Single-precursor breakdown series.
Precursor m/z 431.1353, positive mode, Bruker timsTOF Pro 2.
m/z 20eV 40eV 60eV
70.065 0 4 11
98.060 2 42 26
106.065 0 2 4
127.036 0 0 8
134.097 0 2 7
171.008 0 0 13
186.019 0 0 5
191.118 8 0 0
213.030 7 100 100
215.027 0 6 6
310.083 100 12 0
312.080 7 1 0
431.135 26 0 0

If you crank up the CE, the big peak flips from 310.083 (C14H14F2N3OS+) to 213.030 (C9H7F2N2S+).
Adduct	[M+H]+
Fragments	310.083 C14H14F2N3OS+, 213.030 C9H7F2N2S+, 98.060 C5H8NO+, 70.065 C4H8N+
Formula	C21H20F2N4O2S
Smiles	CC(C)(NCC(=O)Nc1nc(-c2ccc(F)c(F)c2)cs1)C(=O)Nc1ccccc1
